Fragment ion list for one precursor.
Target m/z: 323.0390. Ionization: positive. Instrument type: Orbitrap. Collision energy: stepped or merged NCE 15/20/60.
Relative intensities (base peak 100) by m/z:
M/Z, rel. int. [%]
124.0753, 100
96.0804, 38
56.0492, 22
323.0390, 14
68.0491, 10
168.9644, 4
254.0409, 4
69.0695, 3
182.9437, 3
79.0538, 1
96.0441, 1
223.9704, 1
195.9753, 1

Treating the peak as [M+H]+ leaves a neutral of 323.0390 - 1.0073 = 322.0317 Da.
Allowing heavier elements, C14H15BrN2O2 fits at +0.1 ppm (RDBE 8).
Fragment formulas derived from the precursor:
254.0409 C11H15BrN2+, loss of C3HO2
124.0753 C7H10NO+, loss of C7H6BrNO
96.0804 C6H10N+, loss of C8H6BrNO2
68.0491 C4H6N+, loss of C10H10BrNO2
56.0492 C3H6N+, loss of C11H10BrNO2
Cleavage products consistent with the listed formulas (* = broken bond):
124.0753 *C1CC(=O)N(C2CC2)C1
68.0491 *CN(*)C1CC1
56.0492 *N(*)C1CC1
Result: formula C14H15BrN2O2, SMILES O=C(NC1CC(=O)N(C2CC2)C1)c1ccc(Br)cc1
